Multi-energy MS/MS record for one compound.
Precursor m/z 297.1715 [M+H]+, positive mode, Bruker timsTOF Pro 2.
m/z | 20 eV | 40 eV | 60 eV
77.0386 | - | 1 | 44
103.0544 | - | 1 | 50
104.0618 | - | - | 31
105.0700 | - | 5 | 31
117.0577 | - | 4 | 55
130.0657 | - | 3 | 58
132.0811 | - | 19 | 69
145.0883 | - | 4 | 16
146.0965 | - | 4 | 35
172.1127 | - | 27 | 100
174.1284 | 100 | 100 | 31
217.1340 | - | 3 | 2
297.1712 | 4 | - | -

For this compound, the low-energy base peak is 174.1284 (C12H16N+) and the high-energy base peak is 172.1127 (C12H14N+).
FRAGMENTS: 174.1284 C12H16N+; 172.1127 C12H14N+; 146.0965 C10H12N+; 145.0883 C10H11N+; 132.0811 C9H10N+; 130.0657 C9H8N+; 117.0577 C8H7N+; 105.0700 C8H9+
FORMULA: C17H20N4O
SMILES: CC(NC(=O)c1cnccn1)c1cccc(N2CCCC2)c1
